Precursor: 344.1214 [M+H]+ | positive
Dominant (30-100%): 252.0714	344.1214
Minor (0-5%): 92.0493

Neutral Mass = 343.1143
Candidate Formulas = C21H17N3S (-0.6 ppm), C10H22N3O8P (-1.0 ppm), C18H15F2N3O2 (+2.6 ppm), C10H19F6N3OS (-3.4 ppm), C12H26ClN3O2S2 (-4.0 ppm); 39 CHNOPSFCl formulas within 5 ppm
Formula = C21H17N3S
Smiles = c1ccc(N=c2scc(-c3ccccc3)n2Cc2cccnc2)cc1
Instrument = Orbitrap ID-X
Collision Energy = NCE 20
